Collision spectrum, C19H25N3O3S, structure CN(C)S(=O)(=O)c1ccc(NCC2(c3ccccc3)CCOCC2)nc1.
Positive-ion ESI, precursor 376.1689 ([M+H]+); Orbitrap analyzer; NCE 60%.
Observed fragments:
ABUNDANT (>30%)	91.0538 [C7H7+] / 129.0695 [C10H9+]
LESS ABUNDANT (5-30%)	67.0539 [C5H7+] / 105.0695 [C8H9+] / 111.0549 / 115.0539 [C9H7+] / 117.0695 [C9H9+] / 128.0617 [C10H8+] / 131.0851 [C10H11+] / 142.0773 [C11H10+] / 157.0062 [C5H5N2O2S+]
LOW ABUNDANCE (<5%)	66.0335 / 93.0444 [C5H5N2+] / 94.0522 [C5H6N2+] / 95.0600 [C5H7N2+] / 130.0772 [C10H10+] / 145.1008 [C11H13+] / 159.0219 [C5H7N2O2S+] / 202.0641 [C7H12N3O2S+]
